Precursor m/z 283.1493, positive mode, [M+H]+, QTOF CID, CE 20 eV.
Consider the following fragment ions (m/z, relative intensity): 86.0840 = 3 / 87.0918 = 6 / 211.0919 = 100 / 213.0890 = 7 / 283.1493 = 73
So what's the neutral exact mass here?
282.1413
The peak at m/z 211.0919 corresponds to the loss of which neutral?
C4H8O
What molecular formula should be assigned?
C11H23FN2O3S
Contained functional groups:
alcohol, tertiary amine, sulfonamide, piperazine
Structural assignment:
CC(C)(CO)N1CCN(S(=O)(=O)CCCF)CC1
